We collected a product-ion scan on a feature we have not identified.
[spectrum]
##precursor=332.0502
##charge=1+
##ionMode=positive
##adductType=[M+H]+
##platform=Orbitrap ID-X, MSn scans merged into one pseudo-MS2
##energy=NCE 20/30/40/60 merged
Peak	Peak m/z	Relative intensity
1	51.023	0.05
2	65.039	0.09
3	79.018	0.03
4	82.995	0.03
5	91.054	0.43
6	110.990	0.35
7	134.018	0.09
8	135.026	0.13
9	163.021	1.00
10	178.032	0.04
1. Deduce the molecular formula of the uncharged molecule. C17H14ClNO2S
2. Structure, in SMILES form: O=C(Cc1ccccc1Cl)NCc1ccc(-c2cccs2)o1
